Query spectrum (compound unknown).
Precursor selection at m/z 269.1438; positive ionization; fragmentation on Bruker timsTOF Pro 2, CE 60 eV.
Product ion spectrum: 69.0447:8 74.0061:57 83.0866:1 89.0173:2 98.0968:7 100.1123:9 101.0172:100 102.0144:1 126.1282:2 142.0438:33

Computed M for [M+H]+: 269.1438 - 1.0073 = 268.1365
Within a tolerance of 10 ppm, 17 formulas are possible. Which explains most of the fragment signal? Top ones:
C9H21FN4O2S -1.5 ppm, 85%
C12H20N4OS +2.8 ppm, 100%
C10H25N2O2PS -3.4 ppm, 100%
Coverage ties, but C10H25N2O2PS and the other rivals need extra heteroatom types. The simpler C12H20N4OS is right (+2.8 ppm; RDBE 5).
Fragments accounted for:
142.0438 C5H8N3S+, loss of C7H13NO
101.0172 C3H5N2S+, loss of C9H16N2O
100.1123 C6H14N+, loss of C6H7N3OS
98.0968 C6H12N+, loss of C6H9N3OS
69.0447 C3H5N2+, loss of C9H16N2OS
Fragmentation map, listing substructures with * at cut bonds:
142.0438 *C(C)Nc1nc(C)ns1
101.0172 *c1nc(C)ns1
100.1123 *N1CCCCC1C
98.0968 *N1CCCCC1C
Correct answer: Cc1nsc(NC(C)C(=O)N2CCCCC2C)n1 with formula C12H20N4OS
